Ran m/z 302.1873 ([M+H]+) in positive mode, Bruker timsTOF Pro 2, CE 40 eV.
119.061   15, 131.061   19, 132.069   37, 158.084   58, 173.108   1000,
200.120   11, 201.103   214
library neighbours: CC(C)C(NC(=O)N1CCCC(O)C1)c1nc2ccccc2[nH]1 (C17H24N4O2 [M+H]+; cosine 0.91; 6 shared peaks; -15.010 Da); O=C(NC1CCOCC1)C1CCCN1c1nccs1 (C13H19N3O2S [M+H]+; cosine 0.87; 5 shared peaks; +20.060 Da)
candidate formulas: C12H26F3N3S (+0.2 ppm), C10H23N9S (+1.0 ppm), C16H28ClNO2 (-2.8 ppm), C17H23N3O2 (+3.3 ppm), C14H24F5N (-9.5 ppm); 16 CHNOPSFCl formulas within 10 ppm
formula: C17H23N3O2
rdbe: 8
smiles: CC(C)(Cc1nc2ccccc2[nH]1)C(=O)NCC(O)C1CC1
